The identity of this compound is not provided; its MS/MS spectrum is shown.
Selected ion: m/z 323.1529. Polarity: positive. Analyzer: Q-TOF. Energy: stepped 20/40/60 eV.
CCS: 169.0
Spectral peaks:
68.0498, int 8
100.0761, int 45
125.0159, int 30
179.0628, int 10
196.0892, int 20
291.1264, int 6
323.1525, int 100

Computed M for [M+H]+: 323.1529 - 1.0073 = 322.1456
10 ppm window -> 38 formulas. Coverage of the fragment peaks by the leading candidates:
C12H20F2N4O4 +1.1 ppm, 100%
C15H22N4O2S -2.2 ppm, 100%
C17H23ClN2O2 +2.5 ppm, 100%
C16H23N2O3P +3.1 ppm, 100%
Fragment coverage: C17H23ClN2O2 equals C12H20F2N4O4. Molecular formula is C17H23ClN2O2 (+2.5 ppm, RDBE 7).
So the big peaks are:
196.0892 C11H15ClN+, loss of C6H9NO2
179.0628 C11H12Cl+, loss of C6H12N2O2
125.0159 C7H6Cl+, loss of C10H18N2O2; chlorobenzyl
100.0761 C5H10NO+, loss of C12H14ClNO
68.0498 C4H6N+, loss of C13H18ClNO2
Fragment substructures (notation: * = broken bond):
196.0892 *NCC1(c2ccccc2Cl)CCC1
179.0628 *CC1(c2ccccc2Cl)CCC1
100.0761 *C1CC(OC)CN1
68.0498 *C1CNC(*)C1
Confirmed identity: (2R,4S)-N-{[1-(2-chlorophenyl)cyclobutyl]methyl}-4-methoxypyrrolidine-2-carboxamide, C17H23ClN2O2, COC1CNC(C(=O)NCC2(c3ccccc3Cl)CCC2)C1
